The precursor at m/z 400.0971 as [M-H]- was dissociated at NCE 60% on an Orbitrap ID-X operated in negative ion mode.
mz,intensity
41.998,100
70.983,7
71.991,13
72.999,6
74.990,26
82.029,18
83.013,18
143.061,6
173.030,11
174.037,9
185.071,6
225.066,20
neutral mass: 401.1045
candidate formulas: C19H19N3O5S (-0.4 ppm), C12H22ClF2N7S2 (+2.3 ppm), C12H21F6N3OS2 (+3.4 ppm); 89 CHNOPSFCl formulas within 5 ppm
formula: C19H19N3O5S
class: Carboxylic acids and derivatives / Amino acids, peptides, and analogues
smiles: c1(-c2noc(C)c2C(=O)NC2C(=O)N3C2SC(C)(C)C3C(=O)O)ccccc1
name: oxacillin
